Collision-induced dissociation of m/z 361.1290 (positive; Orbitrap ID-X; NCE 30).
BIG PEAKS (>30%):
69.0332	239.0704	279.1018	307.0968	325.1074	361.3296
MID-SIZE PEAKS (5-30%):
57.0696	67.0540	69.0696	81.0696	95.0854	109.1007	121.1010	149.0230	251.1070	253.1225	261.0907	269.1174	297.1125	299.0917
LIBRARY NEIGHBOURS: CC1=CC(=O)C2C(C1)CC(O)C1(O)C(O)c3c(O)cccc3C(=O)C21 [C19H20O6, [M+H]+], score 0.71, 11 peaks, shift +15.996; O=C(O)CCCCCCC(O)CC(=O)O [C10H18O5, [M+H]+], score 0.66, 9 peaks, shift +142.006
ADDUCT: [M+H]+
FORMULA: C19H20O7
